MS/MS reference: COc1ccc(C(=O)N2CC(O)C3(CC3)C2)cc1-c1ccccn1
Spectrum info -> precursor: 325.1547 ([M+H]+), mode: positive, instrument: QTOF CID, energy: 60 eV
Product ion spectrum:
below 5%: 212.071 / 167.073 / 156.081 / 143.037 / 140.050 / 127.055. 5-30%: 198.057 / 184.077 / 168.046 / 154.066 / 142.065 / 141.058. above 30% of base peak: 169.053.
CCS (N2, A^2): 185.2
